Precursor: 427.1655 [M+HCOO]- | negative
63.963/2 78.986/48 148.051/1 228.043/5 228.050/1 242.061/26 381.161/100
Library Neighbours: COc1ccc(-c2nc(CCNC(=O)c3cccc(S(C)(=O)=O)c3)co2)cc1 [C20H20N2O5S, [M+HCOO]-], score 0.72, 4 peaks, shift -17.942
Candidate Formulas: C17H26N4O4S (-0.5 ppm), C12H21F3N8O3 (-4.1 ppm), C13H25F2N6O3P (-5.5 ppm), C10H26F3N6O4P (-8.4 ppm), C18H30ClF2O2P (+8.6 ppm); 91 CHNOPSFCl formulas within 10 ppm
Formula: C17H26N4O4S
Neutral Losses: CH2O2 (formic acid from the adduct) to 381.161
Groups: amide; sulfonamide; pyrimidine
Smiles: S(C)(=O)(=O)N1CCc2c(ncn(CC(=O)NC3CCCCC3C)c2=O)C1
Name: 2-{7-methanesulfonyl-4-oxo-3H,4H,5H,6H,7H,8H-pyrido[3,4-d]pyrimidin-3-yl}-N-(2-methylcyclohexyl)acetamide
Instrument: Bruker timsTOF Pro 2
Collision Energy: 20/40/60 eV combined
Ccs: 199.9
